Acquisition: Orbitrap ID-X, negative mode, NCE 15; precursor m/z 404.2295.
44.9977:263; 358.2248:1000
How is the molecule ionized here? [M+HCOO]-
Neutral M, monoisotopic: 359.2321
What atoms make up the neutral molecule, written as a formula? C19H29N5O2
Annotated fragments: 358.2248 C19H28N5O2-
Structure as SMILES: O=C(Cc1n[nH]c2c1CCCC2)NC1CCCN(C(=O)N2CCCC2)C1
